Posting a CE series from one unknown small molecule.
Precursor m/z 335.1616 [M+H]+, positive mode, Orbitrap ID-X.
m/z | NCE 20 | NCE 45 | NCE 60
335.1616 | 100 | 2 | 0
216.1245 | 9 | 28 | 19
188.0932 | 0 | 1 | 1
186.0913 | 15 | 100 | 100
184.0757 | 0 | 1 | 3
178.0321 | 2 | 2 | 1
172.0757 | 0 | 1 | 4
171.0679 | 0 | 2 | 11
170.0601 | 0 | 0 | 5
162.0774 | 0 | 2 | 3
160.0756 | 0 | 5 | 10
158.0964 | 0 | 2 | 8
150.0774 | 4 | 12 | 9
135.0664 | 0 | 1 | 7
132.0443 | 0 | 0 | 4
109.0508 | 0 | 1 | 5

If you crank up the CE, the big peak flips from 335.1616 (C18H19N6O+) to 186.0913 (C12H12NO+).
- Interpreted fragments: 216.1245 C11H14N5+, 186.0913 C12H12NO+, 171.0679 C11H9NO+, 150.0774 C6H8N5+
- what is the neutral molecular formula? C18H18N6O
- Elucidated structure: Cc1nnc2c(N3CCCC(c4nc5ccccc5o4)C3)nccn12
